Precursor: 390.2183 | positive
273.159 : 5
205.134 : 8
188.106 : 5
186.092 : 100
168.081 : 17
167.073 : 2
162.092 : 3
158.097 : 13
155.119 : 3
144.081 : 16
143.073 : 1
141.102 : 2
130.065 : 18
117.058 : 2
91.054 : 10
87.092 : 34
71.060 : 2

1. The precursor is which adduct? [M+H]+
2. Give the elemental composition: C24H27N3O2
3. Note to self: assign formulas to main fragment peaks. 186.092 C12H12NO+; 168.081 C12H10N+; 144.081 C10H10N+; 130.065 C9H8N+; 87.092 C4H11N2+
4. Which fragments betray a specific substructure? 130.065 = indolylmethyl (quinolinium); 91.054 = benzyl/tropylium
5. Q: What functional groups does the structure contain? amide, benzene ring, indole, piperazine
6. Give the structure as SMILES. N1(C(=O)Cc2ccccc2)CCN(C(=O)CCCc2c[nH]c3ccccc23)CC1
7. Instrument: Bruker timsTOF Pro 2
8. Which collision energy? 40 eV
9. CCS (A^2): 190.7
